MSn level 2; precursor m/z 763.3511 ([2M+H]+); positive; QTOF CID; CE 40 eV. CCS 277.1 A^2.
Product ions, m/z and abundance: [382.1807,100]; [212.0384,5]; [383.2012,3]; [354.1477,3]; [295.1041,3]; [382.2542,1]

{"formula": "C18H27N3O4S", "groups": "amide; tertiary amine; sulfonamide; benzene ring; morpholine; pyrrolidine", "smiles": "Cc1cc(C(=O)N2CCC(N3CCOCC3)C2C)cc(S(N)(=O)=O)c1C"}
